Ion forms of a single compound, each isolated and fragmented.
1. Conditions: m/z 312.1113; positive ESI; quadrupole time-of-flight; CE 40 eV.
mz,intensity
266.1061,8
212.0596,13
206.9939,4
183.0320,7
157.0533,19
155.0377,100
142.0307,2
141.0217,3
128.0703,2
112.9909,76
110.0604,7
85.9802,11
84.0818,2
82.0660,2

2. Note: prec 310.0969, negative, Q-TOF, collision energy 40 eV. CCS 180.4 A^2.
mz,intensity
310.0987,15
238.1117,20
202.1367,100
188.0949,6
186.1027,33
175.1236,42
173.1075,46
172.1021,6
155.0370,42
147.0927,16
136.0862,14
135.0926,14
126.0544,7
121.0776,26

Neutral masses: 311.1040 from 312.1113 as [M+H]+, 311.1042 from 310.0969 as [M-H]-.
{"formula": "C14H18ClN3O3", "fragments": "from the [M+H]+ precursor, 266.1061 C13H17ClN3O+, 212.0596 C9H11ClN3O+, 157.0533 C7H10ClN2+, 155.0377 C7H8ClN2+, 112.9909 C4H2ClN2+", "smiles": "CC(C)c1ncc(Cl)c(C(=O)N2CCC(C(=O)O)CC2)n1"}
